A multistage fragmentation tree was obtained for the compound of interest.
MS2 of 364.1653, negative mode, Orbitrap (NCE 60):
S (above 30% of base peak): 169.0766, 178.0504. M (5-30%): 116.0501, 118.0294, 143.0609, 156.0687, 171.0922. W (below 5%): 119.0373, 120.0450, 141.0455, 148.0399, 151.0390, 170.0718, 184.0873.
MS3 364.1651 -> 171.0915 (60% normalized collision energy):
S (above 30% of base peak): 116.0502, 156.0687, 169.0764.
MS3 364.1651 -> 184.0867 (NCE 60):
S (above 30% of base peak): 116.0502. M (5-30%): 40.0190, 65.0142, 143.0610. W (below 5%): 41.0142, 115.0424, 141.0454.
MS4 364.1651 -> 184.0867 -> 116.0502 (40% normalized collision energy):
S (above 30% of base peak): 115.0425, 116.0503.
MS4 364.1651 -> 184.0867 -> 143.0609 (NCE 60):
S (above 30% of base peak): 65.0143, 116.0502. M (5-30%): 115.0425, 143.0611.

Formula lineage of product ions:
C21H22N3O3- -(C10H11NO3)-> C11H11N2-
C21H22N3O3- -(C10H12O3)-> C11H10N3- -(C3H4N2)-> C8H6N-
C21H22N3O3- -(C10H12O3)-> C11H10N3- -(C2H3N)-> C9H7N2-
ADDUCT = [M-H]-
FORMULA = C21H23N3O3
SMILES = COC(=O)c1cc(CNC(C)c2ncc(-c3ccccc3)[nH]2)ccc1OC
